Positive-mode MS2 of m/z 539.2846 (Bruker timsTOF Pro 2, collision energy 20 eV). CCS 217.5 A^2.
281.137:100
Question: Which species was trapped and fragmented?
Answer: [2M+Na]+
Question: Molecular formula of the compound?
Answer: C14H18N4O
Question: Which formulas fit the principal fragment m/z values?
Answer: 281.137 C14H18N4NaO+
Question: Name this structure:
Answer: N-(2-methoxycyclohexyl)pyrido[2,3-b]pyrazin-6-amine
Question: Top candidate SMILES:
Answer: COC1CCCCC1Nc1ccc2nccnc2n1
